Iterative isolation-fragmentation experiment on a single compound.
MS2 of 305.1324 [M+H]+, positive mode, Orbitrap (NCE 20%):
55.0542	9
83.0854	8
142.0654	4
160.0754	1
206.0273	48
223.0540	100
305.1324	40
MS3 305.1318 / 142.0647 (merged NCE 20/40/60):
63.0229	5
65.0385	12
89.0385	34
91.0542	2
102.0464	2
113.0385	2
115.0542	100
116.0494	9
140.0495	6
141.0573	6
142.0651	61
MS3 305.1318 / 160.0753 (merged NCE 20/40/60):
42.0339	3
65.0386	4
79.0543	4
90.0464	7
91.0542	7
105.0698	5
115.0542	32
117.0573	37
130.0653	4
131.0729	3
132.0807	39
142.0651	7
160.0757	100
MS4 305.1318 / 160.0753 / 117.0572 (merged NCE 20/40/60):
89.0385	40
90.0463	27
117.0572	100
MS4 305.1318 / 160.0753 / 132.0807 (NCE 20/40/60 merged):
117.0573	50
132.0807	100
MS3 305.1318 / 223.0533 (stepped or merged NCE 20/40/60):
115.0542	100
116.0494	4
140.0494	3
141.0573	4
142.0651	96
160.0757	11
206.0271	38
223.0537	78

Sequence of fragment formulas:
C16H21N2O2S+, minus C6H13NO2S gives C10H8N+
C16H21N2O2S+, minus C6H10 gives C10H11N2O2S+
{"formula": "C16H20N2O2S", "smiles": "C1CCC1C(C)NS(=O)(=O)c1cccc2ccc(C)nc12"}
